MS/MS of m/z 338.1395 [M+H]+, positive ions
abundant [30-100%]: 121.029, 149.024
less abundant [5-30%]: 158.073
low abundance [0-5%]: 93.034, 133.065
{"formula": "C20H19NO4", "fragments": "158.073 C11H10O+, 149.024 C8H5O3+, 121.029 C7H5O2+, 93.034 C6H5O+", "smiles": "COc1ccc2c(c1)C1(CC1)CN(C(=O)c1ccc(C(=O)O)cc1)C2", "name": "4-({6'-methoxy-2',3'-dihydro-1'H-spiro[cyclopropane-1,4'-isoquinolin]-2'-yl}carbonyl)benzoic acid", "instrument": "Bruker timsTOF Pro 2", "collision_energy": "40 eV", "ccs": "185.7"}
